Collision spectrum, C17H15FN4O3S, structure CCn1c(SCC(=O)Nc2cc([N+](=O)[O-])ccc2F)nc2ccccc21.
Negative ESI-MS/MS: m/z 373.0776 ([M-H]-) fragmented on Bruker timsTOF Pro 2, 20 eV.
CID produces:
(133.0170 | 21); (163.0153 | 888) = C7H3N2O3-; (293.1038 | 104); (325.0763 | 23) = C16H13N4O2S-; (353.0716 | 1000) = C17H13N4O3S-
Collision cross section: 187.5
